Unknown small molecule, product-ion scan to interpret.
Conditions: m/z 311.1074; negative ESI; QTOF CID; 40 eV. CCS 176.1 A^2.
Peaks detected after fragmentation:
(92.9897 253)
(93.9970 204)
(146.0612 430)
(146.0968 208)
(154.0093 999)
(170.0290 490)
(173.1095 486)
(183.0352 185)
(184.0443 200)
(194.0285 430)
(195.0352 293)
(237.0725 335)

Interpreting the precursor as [M-H]- gives M = 311.1074 + 1.0073, i.e. 312.1147 Da.
Formula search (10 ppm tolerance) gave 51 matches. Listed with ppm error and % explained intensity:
C14H20N2O4S +1.0 ppm, 100%
C15H13FN6O +3.8 ppm, 90%
C8H21N6O3PS +4.3 ppm, 86%
Second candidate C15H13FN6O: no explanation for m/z 92.9897. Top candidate C14H20N2O4S: CH3NO2S-.
Top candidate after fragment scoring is C14H20N2O4S at +1.0 ppm with RDBE 6.
Observed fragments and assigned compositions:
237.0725 C11H13N2O2S-, loss of C3H6O2
195.0352 C9H9NO2S-, loss of C5H10NO2
194.0285 C9H8NO2S-, loss of C5H11NO2
170.0290 C7H8NO2S-, loss of C7H11NO2
154.0093 C7H6O2S-, loss of C7H13N2O2
146.0968 C10H12N-, loss of C4H7NO4S
146.0612 C9H8NO-, loss of C5H11NO3S
93.9970 CH4NO2S-, loss of C13H15NO2
92.9897 CH3NO2S-, loss of C13H16NO2
These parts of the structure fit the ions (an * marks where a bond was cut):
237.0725 *CCCN(*)Cc1ccc(S(=O)(=O)NC)cc1
170.0290 *c1ccc(S(=O)(=O)NC)cc1
154.0093 *Cc1ccc(S(*)(=O)=O)cc1
93.9970 *S(=O)(=O)NC
Best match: CNS(=O)(=O)c1ccc(CN2CCCC2(C)C(=O)O)cc1 [C14H20N2O4S]
